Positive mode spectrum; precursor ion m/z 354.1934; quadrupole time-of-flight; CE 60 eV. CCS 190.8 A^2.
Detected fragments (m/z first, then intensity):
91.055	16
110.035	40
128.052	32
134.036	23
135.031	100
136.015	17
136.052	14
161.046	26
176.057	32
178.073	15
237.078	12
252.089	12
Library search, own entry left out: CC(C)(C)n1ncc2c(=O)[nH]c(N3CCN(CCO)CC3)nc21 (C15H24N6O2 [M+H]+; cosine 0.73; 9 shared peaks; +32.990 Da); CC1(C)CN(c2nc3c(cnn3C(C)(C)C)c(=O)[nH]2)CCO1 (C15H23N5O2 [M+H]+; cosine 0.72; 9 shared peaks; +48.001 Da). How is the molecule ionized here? [M+H]+. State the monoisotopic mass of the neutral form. 353.1852. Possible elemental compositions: C19H23N5O2 (+2.7 ppm), C16H33ClNO3P (-7.2 ppm), C17H22F3N5 (+9.6 ppm); 33 CHNOPSFCl formulas within 10 ppm. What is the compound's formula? C19H23N5O2. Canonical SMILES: c1(=O)[nH]c(N2CCOC(c3ccccc3)C2)nc2c1cnn2C(C)(C)C.
